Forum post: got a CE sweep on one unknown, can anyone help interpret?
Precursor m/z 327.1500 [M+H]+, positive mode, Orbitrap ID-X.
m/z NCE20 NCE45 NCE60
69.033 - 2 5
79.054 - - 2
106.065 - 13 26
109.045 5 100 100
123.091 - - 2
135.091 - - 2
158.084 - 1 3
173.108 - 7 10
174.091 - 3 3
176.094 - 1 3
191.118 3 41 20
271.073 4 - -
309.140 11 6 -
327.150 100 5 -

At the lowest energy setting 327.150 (C19H20FN2O2+) is the base peak; at the highest, 109.045 (C7H6F+) is.
Q: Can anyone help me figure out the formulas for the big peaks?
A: 309.140 C19H18FN2O+; 191.118 C11H15N2O+; 109.045 C7H6F+; 106.065 C7H8N+
Q: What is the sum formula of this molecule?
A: C19H19FN2O2
Q: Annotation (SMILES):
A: Cc1ccc(NC(=O)Cc2ccc(F)cc2)cc1N1CCCC1=O
